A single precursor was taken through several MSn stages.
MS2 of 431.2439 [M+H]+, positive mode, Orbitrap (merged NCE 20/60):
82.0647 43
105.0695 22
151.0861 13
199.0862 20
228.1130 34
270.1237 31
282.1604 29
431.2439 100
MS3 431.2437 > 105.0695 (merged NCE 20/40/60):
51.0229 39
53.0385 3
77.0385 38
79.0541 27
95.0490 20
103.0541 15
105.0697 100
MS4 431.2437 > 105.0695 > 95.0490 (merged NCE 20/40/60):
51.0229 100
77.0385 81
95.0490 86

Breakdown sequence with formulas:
C26H31N4O2+ -(C18H22N4O2)-> C8H9+
formula	C26H30N4O2
smiles	c1ccccc1CCNC(=O)C1CCN(c2cc(Oc3cc(C)cc(C)c3)ncn2)CC1
name	1-[6-(3,5-dimethylphenoxy)pyrimidin-4-yl]-N-(2-phenylethyl)piperidine-4-carboxamide
